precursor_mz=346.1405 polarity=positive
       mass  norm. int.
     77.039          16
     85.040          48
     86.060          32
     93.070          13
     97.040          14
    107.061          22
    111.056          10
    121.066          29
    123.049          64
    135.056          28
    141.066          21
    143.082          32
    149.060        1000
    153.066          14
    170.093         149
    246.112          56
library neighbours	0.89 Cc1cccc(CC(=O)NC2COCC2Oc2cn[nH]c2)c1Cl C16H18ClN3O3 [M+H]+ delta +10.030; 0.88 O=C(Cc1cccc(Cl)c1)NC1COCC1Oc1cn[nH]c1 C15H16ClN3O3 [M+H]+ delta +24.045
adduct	[M+H]+
candidate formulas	C17H19N3O5 (+2.2 ppm), C15H21F2N3O2S (+2.8 ppm), C12H25FNO7P (-5.9 ppm); 65 CHNOPSFCl formulas within 10 ppm
formula	C17H19N3O5
smiles	O=C(Cc1ccc2c(c1)OCCO2)NC1COCC1Oc1cn[nH]c1
name	2-(2,3-dihydro-1,4-benzodioxin-6-yl)-N-[(3S,4S)-4-(1H-pyrazol-4-yloxy)oxolan-3-yl]acetamide
instrument	Bruker timsTOF Pro 2
collision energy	40 eV
ccs	175.6
